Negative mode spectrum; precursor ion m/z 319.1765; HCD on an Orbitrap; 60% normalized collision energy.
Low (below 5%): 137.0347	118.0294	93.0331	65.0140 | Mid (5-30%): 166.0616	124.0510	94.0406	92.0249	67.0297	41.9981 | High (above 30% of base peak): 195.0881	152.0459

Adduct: [M-H]-
Neutral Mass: 320.1848
Formula: C16H24N4O3
Rdbe: 7
Groups: ester; amide; methoxy; pyrimidine
Smiles: C1CCCC(CC(=O)NCCNc2ccnc(C(=O)OC)n2)C1
